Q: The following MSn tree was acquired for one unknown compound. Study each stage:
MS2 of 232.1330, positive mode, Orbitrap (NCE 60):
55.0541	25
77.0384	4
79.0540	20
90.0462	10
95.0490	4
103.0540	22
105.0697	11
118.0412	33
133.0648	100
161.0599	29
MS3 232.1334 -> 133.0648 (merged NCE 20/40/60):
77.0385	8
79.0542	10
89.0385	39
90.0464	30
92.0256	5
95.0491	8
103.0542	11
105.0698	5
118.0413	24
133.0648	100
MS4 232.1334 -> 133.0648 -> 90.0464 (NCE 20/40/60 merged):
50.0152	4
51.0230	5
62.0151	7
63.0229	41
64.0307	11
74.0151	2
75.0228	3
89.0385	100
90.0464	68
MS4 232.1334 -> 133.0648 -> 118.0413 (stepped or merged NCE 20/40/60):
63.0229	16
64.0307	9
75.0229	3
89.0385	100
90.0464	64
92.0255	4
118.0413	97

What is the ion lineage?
C14H18NO2+ -(C5H9NO)-> C9H9O+ -(C2H3O)-> C7H6+
C14H18NO2+ -(C5H9NO)-> C9H9O+ -(CH3)-> C8H6O+
1. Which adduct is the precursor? [M+H]+
2. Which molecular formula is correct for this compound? C14H17NO2
3. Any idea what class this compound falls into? Phenylpropanoids and polyketides > Cinnamic acids and derivatives
4. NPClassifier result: Alkaloids > Lysine alkaloids
5. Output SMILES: c1cc(C=CC(=O)N2CCCC2)ccc1OC
6. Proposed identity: Piperlotine A
7. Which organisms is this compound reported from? Piper sarmentosum, Piper lolot
